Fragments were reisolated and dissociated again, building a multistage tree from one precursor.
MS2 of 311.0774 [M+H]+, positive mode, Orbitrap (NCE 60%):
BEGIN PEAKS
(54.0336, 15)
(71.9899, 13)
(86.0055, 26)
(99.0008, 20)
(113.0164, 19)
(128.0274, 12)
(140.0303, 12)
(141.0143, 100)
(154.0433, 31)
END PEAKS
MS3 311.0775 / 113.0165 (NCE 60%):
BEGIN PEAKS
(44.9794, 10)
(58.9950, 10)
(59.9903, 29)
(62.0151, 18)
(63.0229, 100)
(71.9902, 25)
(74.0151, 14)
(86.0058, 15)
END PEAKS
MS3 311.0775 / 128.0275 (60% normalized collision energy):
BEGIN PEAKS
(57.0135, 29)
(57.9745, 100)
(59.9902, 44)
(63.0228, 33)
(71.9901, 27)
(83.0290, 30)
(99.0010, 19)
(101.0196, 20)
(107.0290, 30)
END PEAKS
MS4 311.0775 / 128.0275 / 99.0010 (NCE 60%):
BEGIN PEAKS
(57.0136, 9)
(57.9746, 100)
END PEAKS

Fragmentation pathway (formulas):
C13H13F2N4OS+, minus C9H8F2N2O gives C4H5N2S+
C13H13F2N4OS+, minus C9H7F2NO gives C4H6N3S+, minus CH3N gives C3H3N2S+
FORMULA	C13H12F2N4OS
NAME	2,6-Difluoro-N-[1-(5-methyl-1,3,4-thiadiazol-2-yl)azetidin-3-yl]benzamide
SMILES	Cc1nnc(N2CC(NC(=O)c3c(F)cccc3F)C2)s1
